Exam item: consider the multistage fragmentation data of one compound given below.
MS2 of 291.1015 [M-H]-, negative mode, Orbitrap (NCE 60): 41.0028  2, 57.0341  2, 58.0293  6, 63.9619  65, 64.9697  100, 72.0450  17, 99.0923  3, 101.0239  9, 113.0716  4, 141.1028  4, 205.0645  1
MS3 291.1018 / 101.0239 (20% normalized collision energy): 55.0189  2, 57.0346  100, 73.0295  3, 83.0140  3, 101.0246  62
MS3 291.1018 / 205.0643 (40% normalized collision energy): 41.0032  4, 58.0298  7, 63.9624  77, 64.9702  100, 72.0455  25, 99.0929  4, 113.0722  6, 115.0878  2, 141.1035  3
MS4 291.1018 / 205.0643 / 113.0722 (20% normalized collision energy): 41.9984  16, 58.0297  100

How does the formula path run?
C11H19N2O5S-, minus C4H6O2 gives C7H13N2O3S-, minus C2H4O2S gives C5H9N2O-
Q: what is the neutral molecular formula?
C11H20N2O5S
Propose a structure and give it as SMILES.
O=S(=O)(CCCC(=O)O)N1CCCN(C(C)=O)CC1
